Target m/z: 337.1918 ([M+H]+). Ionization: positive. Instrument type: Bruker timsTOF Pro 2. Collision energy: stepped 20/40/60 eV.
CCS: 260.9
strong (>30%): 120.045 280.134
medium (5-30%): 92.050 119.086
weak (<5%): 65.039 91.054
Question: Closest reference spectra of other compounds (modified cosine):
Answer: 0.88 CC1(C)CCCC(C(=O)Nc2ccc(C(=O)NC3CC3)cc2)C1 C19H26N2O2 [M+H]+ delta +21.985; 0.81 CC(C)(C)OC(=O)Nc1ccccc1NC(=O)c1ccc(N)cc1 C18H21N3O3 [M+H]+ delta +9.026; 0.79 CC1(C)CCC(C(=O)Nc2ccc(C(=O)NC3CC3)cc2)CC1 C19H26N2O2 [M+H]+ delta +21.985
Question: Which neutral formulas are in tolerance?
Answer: C21H24N2O2 (+2.2 ppm), C13H25F5N2O2 (+2.7 ppm), C13H28N4O4S (+4.2 ppm), C16H22F2N6 (-8.6 ppm), C11H28N8S2 (-9.8 ppm); 32 CHNOPSFCl formulas within 10 ppm
Question: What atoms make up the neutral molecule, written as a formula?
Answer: C21H24N2O2
Question: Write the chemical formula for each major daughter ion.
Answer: 280.134 C18H18NO2+; 120.045 C7H6NO+; 92.050 C6H6N+
Question: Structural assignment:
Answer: Cc1ccc(CCC(=O)Nc2ccc(C(=O)NC3CC3)cc2)c(C)c1
